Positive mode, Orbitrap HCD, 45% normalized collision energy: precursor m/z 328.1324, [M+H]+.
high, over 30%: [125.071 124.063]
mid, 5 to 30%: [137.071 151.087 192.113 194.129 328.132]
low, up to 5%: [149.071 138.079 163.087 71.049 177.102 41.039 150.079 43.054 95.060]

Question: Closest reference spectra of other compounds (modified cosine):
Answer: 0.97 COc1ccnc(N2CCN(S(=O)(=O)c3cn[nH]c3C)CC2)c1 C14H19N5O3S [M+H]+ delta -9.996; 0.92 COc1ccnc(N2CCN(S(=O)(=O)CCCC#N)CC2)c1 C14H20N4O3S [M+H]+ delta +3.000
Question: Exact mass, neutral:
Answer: 327.1253
Question: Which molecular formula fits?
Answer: C14H21N3O4S
Question: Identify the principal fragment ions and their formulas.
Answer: 194.129 C10H16N3O+, 192.113 C10H14N3O+, 151.087 C8H11N2O+, 149.071 C8H9N2O+, 138.079 C7H10N2O+, 137.071 C7H9N2O+, 125.071 C6H9N2O+, 124.063 C6H8N2O+
Question: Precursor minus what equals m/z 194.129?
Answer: C4H6O3S
Question: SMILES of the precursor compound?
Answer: c1cnc(N2CCN(S(=O)(=O)C3CCOC3)CC2)cc1OC
